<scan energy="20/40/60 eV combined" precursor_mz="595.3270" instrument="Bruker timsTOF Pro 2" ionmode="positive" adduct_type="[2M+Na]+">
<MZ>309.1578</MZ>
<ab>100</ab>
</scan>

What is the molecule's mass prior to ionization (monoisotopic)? 286.1681. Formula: C17H22N2O2.
